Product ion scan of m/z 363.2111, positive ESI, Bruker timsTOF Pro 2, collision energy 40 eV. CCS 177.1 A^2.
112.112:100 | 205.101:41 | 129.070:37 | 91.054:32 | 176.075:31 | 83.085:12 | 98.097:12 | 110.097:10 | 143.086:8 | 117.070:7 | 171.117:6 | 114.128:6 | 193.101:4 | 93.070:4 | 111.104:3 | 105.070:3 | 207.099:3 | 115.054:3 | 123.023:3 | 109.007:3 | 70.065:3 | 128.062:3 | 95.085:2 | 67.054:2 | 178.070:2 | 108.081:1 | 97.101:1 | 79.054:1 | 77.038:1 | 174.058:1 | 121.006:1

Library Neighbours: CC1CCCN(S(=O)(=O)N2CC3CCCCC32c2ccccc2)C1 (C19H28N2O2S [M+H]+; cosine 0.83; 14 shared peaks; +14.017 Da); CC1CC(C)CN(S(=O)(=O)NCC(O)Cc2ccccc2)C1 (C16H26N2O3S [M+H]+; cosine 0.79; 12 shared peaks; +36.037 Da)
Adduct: [M+H]+
Formula: C20H30N2O2S
Name: 7-[(3,5-dimethylpiperidin-1-yl)sulfonyl]-6-phenyl-7-azabicyclo[4.2.0]octane
Smiles: CC1CC(C)CN(S(=O)(=O)N2CC3CCCCC32c2ccccc2)C1
